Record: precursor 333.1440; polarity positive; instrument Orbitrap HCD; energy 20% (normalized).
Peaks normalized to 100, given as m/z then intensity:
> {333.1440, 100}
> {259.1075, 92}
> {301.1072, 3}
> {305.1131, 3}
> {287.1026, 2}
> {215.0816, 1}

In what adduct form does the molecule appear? [M+H]+. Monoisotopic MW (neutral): 332.1372. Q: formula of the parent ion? C17H21N2O5+. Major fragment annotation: 259.1075 C14H15N2O3+. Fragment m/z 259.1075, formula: C14H15N2O3+. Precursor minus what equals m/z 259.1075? C3H6O2. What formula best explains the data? C17H20N2O5. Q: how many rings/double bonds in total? 9. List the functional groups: ester, nitrile, pyridine. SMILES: CCOC(=O)C(CC)c1cc2n(c(=O)c1C#N)CCC21OCCO1.
